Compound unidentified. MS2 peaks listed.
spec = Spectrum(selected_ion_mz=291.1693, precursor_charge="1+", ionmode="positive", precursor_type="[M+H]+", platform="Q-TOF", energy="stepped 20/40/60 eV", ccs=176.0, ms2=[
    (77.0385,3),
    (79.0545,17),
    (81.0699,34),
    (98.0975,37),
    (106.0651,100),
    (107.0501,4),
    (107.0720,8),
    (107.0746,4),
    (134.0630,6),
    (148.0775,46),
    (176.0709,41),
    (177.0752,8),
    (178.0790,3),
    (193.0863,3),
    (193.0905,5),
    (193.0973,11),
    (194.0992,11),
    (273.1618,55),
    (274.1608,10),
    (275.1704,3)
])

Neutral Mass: 290.1630
Precursor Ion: C16H23N2O3+
Fragments: 273.1618 C16H21N2O2+; 148.0775 C9H10NO+; 106.0651 C7H8N+
Formula: C16H22N2O3
Rdbe: 7
Name: 2-(4-acetamidophenyl)-N-(4-hydroxycyclohexyl)acetamide
Smiles: CC(=O)Nc1ccc(CC(=O)NC2CCC(O)CC2)cc1
